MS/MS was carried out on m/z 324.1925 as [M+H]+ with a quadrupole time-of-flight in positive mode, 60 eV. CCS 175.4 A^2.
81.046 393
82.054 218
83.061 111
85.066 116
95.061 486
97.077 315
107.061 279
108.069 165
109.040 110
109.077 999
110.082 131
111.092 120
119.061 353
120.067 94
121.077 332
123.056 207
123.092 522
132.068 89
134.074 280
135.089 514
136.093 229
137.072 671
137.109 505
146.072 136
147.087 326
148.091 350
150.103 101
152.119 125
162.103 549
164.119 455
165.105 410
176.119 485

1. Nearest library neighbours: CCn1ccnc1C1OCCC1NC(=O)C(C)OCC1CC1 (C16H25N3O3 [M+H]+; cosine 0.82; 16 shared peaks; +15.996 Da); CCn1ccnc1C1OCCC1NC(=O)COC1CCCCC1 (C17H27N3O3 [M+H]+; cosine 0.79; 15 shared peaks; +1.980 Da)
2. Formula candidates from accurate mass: C16H25N3O4 (+2.2 ppm), C19H24F3N (-2.7 ppm), C14H27F2N3OS (+2.9 ppm), C14H22FN7O (-5.5 ppm), C11H23F2N7O2 (-9.0 ppm); 23 CHNOPSFCl formulas within 10 ppm
3. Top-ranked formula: C16H25N3O4
4. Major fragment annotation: 162.103 C9H12N3+, 137.109 C8H13N2+, 137.072 C7H9N2O+, 123.092 C7H11N2+, 109.077 C6H9N2+
5. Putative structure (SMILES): CCn1ccnc1C1OCCC1NC(=O)COCC1CCCO1
